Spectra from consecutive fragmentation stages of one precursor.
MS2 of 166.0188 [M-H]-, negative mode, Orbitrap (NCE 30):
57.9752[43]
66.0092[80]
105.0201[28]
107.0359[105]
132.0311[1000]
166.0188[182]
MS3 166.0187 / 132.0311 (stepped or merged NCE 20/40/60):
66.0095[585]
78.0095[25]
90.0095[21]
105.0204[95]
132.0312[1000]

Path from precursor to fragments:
C5H4N5S-, minus H2S gives C5H2N5-
What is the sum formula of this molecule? C5H5N5S. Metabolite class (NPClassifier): Alkaloids > Pseudoalkaloids. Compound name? 6-Thioguanine. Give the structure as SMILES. Nc1nc(S)c2[nH]cnc2n1.
